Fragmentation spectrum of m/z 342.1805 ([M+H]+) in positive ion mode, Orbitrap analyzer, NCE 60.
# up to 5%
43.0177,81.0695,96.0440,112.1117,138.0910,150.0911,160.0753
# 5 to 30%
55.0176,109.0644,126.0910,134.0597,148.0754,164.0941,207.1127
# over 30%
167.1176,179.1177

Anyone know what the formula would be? C19H23N3O3
Propose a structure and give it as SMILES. CC(=O)c1cccc(NC(=O)Cn2c(C)nc(C(C)(C)C)cc2=O)c1
